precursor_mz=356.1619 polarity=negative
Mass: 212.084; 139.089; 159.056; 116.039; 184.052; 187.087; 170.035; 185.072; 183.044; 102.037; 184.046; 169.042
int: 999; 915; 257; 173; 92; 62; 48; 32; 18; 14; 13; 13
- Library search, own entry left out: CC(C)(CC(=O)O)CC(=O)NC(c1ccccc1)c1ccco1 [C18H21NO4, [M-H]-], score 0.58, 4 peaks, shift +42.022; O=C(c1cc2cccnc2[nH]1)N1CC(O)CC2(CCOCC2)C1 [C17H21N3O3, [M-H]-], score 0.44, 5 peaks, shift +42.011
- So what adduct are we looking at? [M-H]-
- Candidate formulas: C19H23N3O4 (+0.9 ppm), C16H24FN3O5 (-2.3 ppm), C19H23F4NO (-6.7 ppm); 55 CHNOPSFCl formulas within 10 ppm
- State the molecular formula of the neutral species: C19H23N3O4
- Unsaturation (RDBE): 10
- What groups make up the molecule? carboxylic acid; amide; benzene ring; pyrrolidine
- Annotation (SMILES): o1nc(-c2cccc(C(=O)N3CCCC3C(=O)O)c2)nc1CC(C)(C)C
- Which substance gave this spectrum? 1-{3-[5-(2,2-dimethylpropyl)-1,2,4-oxadiazol-3-yl]benzoyl}pyrrolidine-2-carboxylic acid
- Which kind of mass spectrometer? Bruker timsTOF Pro 2
- Energy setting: 60 eV
- Collision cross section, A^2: 193.2
